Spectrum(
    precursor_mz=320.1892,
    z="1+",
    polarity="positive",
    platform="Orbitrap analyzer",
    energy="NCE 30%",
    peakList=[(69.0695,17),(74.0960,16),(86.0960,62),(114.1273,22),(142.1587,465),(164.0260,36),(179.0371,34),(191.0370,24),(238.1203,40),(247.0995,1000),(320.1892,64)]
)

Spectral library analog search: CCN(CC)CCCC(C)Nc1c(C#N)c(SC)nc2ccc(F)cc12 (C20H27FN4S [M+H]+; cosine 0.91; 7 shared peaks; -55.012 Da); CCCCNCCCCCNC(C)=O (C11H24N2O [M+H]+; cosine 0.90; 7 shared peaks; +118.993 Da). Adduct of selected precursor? [M+H]+. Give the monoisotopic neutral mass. 319.1815. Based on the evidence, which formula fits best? C18H26ClN3. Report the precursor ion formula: C18H27ClN3+. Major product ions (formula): 247.0995 C14H16ClN2+, 142.1587 C9H20N+, 86.0960 C5H12N+. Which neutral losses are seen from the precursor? C4H11N (diethylamine) to 247.0995. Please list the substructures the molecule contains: tertiary amine, benzene ring, pyridine, aryl chloride. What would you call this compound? Chloroquine. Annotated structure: CCN(CC)CCCC(C)Nc1ccnc2cc(Cl)ccc12.
